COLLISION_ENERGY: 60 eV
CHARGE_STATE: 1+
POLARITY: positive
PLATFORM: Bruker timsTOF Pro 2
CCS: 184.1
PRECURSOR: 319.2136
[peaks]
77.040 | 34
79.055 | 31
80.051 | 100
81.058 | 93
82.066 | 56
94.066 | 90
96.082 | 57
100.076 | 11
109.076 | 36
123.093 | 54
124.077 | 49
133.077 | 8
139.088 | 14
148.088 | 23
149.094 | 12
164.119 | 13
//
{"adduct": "[M+H]+", "neutral_mass": "318.2056", "formula": "C17H26N4O2", "smiles": "Cc1nn(Cc2ncc(C(C)C)o2)c(C)c1C1COCCN1C"}
